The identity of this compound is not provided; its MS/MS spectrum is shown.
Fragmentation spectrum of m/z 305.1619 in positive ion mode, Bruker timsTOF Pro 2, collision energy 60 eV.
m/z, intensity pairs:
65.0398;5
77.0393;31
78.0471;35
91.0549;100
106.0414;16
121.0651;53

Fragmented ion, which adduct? [M+H]+
Based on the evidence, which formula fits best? C15H20N4O3
Best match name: 2-(3,4-dimethyl-5-oxo-4,5-dihydro-1H-1,2,4-triazol-1-yl)-N-[(3-methoxyphenyl)methyl]-N-methylacetamide
Structure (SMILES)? COc1cccc(CN(C)C(=O)Cn2nc(C)n(C)c2=O)c1
